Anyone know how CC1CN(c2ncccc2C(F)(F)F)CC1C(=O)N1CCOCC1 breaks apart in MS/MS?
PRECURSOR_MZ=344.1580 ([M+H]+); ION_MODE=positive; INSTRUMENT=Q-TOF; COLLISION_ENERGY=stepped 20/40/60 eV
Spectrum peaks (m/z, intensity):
128.032,0.06  146.022,0.04  169.077,0.04  175.049,0.02  189.083,0.06  197.072,0.04
209.089,0.03  217.078,0.06  221.053,0.05  222.060,0.03  229.096,0.08  237.085,0.94
239.081,0.10  257.091,0.56  344.159,1.00
Ion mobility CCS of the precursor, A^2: 172.5
